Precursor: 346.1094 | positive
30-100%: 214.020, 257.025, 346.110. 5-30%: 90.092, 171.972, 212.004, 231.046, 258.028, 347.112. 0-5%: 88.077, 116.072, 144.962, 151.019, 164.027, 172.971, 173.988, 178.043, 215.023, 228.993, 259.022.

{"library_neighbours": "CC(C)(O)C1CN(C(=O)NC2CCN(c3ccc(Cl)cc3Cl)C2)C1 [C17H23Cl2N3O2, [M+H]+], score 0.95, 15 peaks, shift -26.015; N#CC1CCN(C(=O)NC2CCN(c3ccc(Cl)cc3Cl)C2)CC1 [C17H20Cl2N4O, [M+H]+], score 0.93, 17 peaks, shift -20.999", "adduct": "[M+H]+", "formula": "C15H21Cl2N3O2", "fragments": "257.025 C11H11Cl2N2O+, 231.046 C10H13Cl2N2+, 214.020 C10H10Cl2N+, 171.972 C7H4Cl2N+, 90.092 C4H12NO+", "smiles": "N(C(=O)N(C)C(C)CO)C1CCN(c2ccc(Cl)cc2Cl)C1", "instrument": "Bruker timsTOF Pro 2", "collision_energy": "20/40/60 eV combined", "ccs": "179.5"}
